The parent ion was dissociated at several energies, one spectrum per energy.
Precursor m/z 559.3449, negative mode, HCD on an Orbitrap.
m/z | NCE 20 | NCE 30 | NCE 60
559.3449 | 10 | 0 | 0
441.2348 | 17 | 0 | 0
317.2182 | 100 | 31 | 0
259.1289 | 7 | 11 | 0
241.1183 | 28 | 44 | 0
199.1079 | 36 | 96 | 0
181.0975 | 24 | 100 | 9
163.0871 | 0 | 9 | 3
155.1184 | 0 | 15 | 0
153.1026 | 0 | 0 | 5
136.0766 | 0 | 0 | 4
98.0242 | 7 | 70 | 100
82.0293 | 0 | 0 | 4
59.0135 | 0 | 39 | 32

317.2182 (C14H29N4O4-) is most intense at low collision energy but is overtaken by 98.0242 (C4H4NO2-) at high collision energy.
ADDUCT: [M-H]-
FRAGMENTS: 441.2348 C20H33N4O7-; 317.2182 C14H29N4O4-; 259.1289 C11H19N2O5-; 241.1183 C11H17N2O4-; 199.1079 C9H15N2O3-; 181.0975 C9H13N2O2-; 155.1184 C8H15N2O-; 98.0242 C4H4NO2-
FORMULA: C25H48N6O8
CLASS: Carboxylic acids and derivatives / Carboxylic acid derivatives
NP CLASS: Fatty acids > Fatty amides > N-acyl amines
SMILES: CC(=O)N(O)CCCCCNC(=O)CCC(=O)N(O)CCCCCNC(=O)CCC(=O)N(O)CCCCCN
NAME: deferoxamine
MAIN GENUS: Streptomyces
